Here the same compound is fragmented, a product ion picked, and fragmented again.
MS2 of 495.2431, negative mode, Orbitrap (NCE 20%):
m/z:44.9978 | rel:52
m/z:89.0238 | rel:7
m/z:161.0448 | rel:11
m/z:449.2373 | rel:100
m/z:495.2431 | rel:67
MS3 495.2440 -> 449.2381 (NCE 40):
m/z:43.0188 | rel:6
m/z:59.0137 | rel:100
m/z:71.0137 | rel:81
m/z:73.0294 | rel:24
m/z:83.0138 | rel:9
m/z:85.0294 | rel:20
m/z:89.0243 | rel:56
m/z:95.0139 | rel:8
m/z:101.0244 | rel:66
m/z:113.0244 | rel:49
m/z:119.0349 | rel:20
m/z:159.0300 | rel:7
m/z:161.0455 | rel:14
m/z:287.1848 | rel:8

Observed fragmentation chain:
C22H39O12- -(CH2O2)-> C21H37O10-
{"adduct": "[M+HCOO]-", "formula": "C21H38O10", "np_class": "Terpenoids; Sesquiterpenoids", "smiles": "CC(C)(OC1OC(CO)C(O)C(O)C1O)C1CCC(O)(CO)C2CC(O)C(C)(O)C2C1", "name": "Atractyloside B", "reported_from": "Atractylodes lancea, Atractylodes japonica, Atractylodes macrocephala"}
